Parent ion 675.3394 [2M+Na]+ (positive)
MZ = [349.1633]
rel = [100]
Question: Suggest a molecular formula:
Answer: C18H22N4O2
Question: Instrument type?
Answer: Bruker timsTOF Pro 2
Question: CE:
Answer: 20 eV
Question: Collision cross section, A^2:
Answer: 263.7
